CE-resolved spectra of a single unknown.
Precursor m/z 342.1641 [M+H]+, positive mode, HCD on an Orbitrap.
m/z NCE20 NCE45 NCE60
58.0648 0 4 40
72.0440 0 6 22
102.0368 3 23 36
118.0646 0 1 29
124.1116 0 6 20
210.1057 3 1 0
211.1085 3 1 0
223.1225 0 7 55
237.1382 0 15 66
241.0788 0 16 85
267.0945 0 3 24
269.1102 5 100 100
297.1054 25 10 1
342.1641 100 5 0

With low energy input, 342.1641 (C19H24N3OS+) is the prominent product ion; with high energy input, 269.1102 (C16H17N2S+) is.
Formula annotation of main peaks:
297.1054 C17H17N2OS+; 269.1102 C16H17N2S+; 267.0945 C16H15N2S+; 241.0788 C14H13N2S+; 223.1225 C15H15N2+; 118.0646 C8H8N+; 102.0368 C4H8NS+; 72.0440 C3H6NO+
Empirical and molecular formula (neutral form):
C19H23N3OS
Enter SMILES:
Cc1cccc(-c2nc3c(c(SCC(=O)N(C)C)n2)CCCC3)c1
